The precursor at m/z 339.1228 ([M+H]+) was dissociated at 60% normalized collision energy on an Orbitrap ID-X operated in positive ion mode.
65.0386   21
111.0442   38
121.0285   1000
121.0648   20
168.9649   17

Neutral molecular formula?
C20H18O5
What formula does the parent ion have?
C20H19O5+
Identify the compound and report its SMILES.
Cc1cc(=O)oc2cc(OC(=O)c3ccc(OC(C)C)cc3)ccc12
